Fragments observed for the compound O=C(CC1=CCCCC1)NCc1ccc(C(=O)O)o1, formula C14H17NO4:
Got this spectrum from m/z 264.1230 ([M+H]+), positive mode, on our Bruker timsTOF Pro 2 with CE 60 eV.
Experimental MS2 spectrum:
Ion m/z      Relative     ion
======================================
69.0346      17           C4H5O+
77.0392      5            C6H5+
79.0187      100          C5H3O+
79.0548      9            C6H7+
81.0709      6            C6H9+
93.0708      3            C7H9+
95.0864      4            C7H11+
97.0298      34           C5H5O2+
97.0671      3
109.0290     3            C6H5O2+
125.0244     22           C6H5O3+
